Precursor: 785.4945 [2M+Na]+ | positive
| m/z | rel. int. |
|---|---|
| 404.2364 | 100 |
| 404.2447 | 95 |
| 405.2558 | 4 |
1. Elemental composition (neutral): C22H31N5O
2. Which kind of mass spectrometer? Bruker timsTOF Pro 2
3. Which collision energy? 20 eV
4. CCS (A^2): 285.8
